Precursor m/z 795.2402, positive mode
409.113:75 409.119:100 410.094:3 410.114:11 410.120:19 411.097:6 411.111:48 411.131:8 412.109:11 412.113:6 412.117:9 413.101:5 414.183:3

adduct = [2M+Na]+
formula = C18H19ClN6O2
instrument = Bruker timsTOF Pro 2
collision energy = 40 eV
